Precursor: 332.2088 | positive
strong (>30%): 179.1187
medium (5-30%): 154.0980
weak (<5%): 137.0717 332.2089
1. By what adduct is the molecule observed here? [M+H]+
2. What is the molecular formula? C17H25N5O2
3. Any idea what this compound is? N-[2-(2-methoxyethyl)-4,5,6,7-tetrahydro-2H-indazol-7-yl]-1-(propan-2-yl)-1H-imidazole-4-carboxamide
4. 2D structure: COCCn1cc2c(n1)C(NC(=O)c1cn(C(C)C)cn1)CCC2
5. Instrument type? Bruker timsTOF Pro 2
6. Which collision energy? 20 eV
7. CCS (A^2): 184.2
